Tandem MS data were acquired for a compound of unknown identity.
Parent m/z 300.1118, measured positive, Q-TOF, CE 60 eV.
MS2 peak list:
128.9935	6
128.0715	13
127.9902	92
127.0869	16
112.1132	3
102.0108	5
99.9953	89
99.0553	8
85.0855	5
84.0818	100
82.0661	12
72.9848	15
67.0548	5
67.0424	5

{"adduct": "[M+H]+", "neutral_mass": "299.1037", "precursor_ion": "C13H19ClN3O3+", "fragments": "128.0715 C6H10NO2+; 127.9902 C5H3ClNO+; 127.0869 C6H11N2O+; 99.9953 C4H3ClN+; 84.0818 C5H10N+", "formula": "C13H18ClN3O3", "rdbe": "6", "groups": "amide; carbamate; piperidine; aryl chloride", "smiles": "CCOC(=O)N1CCC(NC(=O)c2cc(Cl)c[nH]2)CC1"}
